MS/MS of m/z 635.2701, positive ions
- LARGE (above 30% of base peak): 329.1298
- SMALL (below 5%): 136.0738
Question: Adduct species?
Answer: [2M+Na]+
Question: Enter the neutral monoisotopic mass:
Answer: 306.1402
Question: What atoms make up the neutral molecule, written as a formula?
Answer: C16H22N2O2S
Question: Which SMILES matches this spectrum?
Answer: CSc1ccccc1C(C)NC(=O)NC1C=CC(CO)C1
Question: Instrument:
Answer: Bruker timsTOF Pro 2
Question: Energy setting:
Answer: 60 eV
Question: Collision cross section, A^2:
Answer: 235.2
